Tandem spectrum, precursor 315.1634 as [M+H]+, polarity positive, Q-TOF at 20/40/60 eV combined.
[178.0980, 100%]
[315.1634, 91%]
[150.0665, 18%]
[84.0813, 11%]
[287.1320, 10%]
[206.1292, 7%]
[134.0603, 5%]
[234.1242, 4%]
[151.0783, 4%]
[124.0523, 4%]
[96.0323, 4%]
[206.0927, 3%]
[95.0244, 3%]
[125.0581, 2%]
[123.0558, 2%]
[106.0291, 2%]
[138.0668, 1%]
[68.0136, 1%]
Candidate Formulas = C14H20F2N4O2 (+2.2 ppm), C14H23FN4OS (-4.9 ppm), C10H27N4O3PS (+6.3 ppm), C13H22N4O5 (-9.2 ppm); 31 CHNOPSFCl formulas within 10 ppm
Formula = C14H20F2N4O2
Diagnostic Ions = 84.0813 = tetrahydropyridinium (piperidine type)
Smiles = CCOc1cc(N2CCCCC2C(=O)NCC(F)F)ncn1
Name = (2S)-N-(2,2-difluoroethyl)-1-(6-ethoxypyrimidin-4-yl)piperidine-2-carboxamide
